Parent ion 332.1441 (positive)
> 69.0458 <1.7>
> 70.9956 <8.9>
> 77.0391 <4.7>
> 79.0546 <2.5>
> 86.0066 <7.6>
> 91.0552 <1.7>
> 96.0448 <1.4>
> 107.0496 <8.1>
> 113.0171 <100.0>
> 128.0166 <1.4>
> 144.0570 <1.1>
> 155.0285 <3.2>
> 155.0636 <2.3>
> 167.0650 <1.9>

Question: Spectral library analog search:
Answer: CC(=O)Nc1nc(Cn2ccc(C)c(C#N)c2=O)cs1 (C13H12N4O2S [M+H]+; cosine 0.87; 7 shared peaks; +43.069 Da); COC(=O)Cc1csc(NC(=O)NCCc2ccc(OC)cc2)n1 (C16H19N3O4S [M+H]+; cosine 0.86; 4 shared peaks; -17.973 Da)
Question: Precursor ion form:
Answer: [M+H]+
Question: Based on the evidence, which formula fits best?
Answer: C17H21N3O2S
Question: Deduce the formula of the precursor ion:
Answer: C17H22N3O2S+
Question: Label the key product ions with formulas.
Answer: 155.0285 C6H7N2OS+; 113.0171 C4H5N2S+; 107.0496 C7H7O+; 86.0066 C3H4NS+; 77.0391 C6H5+
Question: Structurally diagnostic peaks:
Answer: 77.0391 = phenyl
Question: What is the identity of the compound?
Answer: N-{4-[(2,2-dimethyl-2,3,4,5-tetrahydro-1,4-benzoxazepin-4-yl)methyl]-1,3-thiazol-2-yl}acetamide
Question: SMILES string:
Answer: CC(=O)Nc1nc(CN2Cc3ccccc3OC(C)(C)C2)cs1
Question: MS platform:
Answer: Bruker timsTOF Pro 2
Question: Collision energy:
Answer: 60 eV
Question: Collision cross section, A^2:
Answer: 176.1
